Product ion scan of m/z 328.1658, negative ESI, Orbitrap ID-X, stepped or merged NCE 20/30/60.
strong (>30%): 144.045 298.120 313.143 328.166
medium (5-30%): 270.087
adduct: [M-H]-
candidate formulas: C14H27F3NO2P (-0.2 ppm), C10H27N5O5S (-0.6 ppm), C18H23N3O3 (-2.6 ppm), C18H26ClF2N (+2.7 ppm), C11H23N9OS (-4.7 ppm); 17 CHNOPSFCl formulas within 5 ppm
formula: C18H23N3O3
fragments: 313.143 C17H19N3O3-, 298.120 C16H16N3O3-, 270.087 C14H12N3O3-
smiles: COc1cc(Nc2cc(C3CCC3)nc(C)n2)cc(OC)c1OC
